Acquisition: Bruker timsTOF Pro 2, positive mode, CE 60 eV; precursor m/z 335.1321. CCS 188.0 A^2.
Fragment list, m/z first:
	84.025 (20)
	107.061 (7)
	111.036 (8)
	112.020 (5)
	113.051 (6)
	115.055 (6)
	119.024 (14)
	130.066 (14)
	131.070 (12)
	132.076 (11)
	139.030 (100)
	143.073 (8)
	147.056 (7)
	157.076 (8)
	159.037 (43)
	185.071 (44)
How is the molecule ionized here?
[M+H]+
Proposed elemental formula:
C16H16F2N4O2
Connectivity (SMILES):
O=C1CCCc2cc(NC(=O)c3ccnn3CC(F)F)ccc2N1
Compound:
1-(2,2-difluoroethyl)-N-(2-oxo-2,3,4,5-tetrahydro-1H-1-benzazepin-7-yl)-1H-pyrazole-5-carboxamide
